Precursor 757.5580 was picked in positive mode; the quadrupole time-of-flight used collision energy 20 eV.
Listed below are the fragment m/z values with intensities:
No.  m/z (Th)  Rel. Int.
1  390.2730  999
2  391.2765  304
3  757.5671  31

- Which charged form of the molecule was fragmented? [2M+Na]+
- Deduce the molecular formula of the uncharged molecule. C20H37N3O3
- Major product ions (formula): 390.2730 C20H37N3NaO3+
